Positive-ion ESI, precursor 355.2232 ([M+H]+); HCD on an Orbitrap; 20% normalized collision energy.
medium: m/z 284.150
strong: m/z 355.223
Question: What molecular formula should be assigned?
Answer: C19H26N6O
Question: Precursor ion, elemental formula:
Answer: C19H27N6O+
Question: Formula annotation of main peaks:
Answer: 284.150 C15H18N5O+
Question: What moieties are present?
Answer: amide; piperidine; pyrrolidine; pyrazole
Question: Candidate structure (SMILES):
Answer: Cc1cc(C)n(-c2cncc(N3CCC(C(=O)N4CCCC4)CC3)n2)n1
